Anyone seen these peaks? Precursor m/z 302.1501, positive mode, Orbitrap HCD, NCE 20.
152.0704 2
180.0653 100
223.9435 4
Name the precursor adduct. [M+H]+. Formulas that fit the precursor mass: C16H19N3O3 (+0.6 ppm), C9H25ClN5O2P (-2.0 ppm), C10H25Cl2N5O (-2.6 ppm), C11H20ClN7O (+3.4 ppm); 16 CHNOPSFCl formulas within 5 ppm. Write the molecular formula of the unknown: C16H19N3O3. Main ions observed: 180.0653 C9H10NO3+. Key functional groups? amide; methoxy; pyridine. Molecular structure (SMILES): COc1cn(CC(=O)NCCc2ccccn2)c(C)cc1=O.
